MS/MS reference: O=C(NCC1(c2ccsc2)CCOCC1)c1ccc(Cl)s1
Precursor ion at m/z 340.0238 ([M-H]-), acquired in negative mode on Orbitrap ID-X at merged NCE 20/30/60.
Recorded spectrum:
m/z 116.9568 intensiteit 1000 C4H2ClS-
m/z 80.9803 intensiteit 377 C4HS-
m/z 340.0233 intensiteit 258 C15H15ClNO2S2-
m/z 222.0589 intensiteit 133 C11H12NO2S-
